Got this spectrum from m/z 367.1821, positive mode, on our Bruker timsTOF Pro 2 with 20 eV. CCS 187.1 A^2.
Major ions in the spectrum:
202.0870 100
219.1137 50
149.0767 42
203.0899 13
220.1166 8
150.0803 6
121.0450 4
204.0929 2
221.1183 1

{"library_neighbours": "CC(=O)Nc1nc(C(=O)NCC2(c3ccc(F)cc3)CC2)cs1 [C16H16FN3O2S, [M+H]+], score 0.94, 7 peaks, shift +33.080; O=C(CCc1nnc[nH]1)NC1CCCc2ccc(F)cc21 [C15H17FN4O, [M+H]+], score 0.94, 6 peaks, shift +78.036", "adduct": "[M+H]+", "formula": "C22H23FN2O2", "groups": "amide, lactam, benzene ring, aryl fluoride", "smiles": "C1CCN(Cc2cccc(C(=O)NC3(c4ccc(F)cc4)CCC3)c2)C1=O"}
